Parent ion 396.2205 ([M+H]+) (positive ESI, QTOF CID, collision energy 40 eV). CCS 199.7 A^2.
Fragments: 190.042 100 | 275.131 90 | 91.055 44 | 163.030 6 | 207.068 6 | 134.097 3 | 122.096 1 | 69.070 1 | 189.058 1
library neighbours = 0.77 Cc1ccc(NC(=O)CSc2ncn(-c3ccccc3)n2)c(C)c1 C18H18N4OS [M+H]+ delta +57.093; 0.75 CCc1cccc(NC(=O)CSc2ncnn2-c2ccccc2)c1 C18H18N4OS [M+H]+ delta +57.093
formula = C22H26FN5O
precursor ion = C22H27FN5O+
fragments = 275.131 C14H16FN4O+; 207.068 C9H8FN4O+; 190.042 C9H5FN3O+; 91.055 C7H7+
diagnostic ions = 91.055 = benzyl/tropylium
smiles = CC(C)C(CN(C)Cc1ccccc1)NC(=O)c1ccc(-n2cncn2)c(F)c1
name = N-{1-[benzyl(methyl)amino]-3-methylbutan-2-yl}-3-fluoro-4-(1H-1,2,4-triazol-1-yl)benzamide
